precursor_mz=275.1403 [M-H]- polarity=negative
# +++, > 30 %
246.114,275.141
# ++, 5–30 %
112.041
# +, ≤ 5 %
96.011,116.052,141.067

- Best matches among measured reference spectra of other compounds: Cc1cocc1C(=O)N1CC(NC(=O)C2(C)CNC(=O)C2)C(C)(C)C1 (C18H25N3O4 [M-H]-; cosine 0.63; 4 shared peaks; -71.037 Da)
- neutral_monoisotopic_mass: 276.1474
- Write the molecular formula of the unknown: C15H20N2O3
- SMILES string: C(NC(=O)C1(C)CNC(=O)C1)c1ccccc1COC
- Which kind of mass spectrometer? Bruker timsTOF Pro 2
- Energy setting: stepped 20/40/60 eV
- Collision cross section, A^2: 168.7
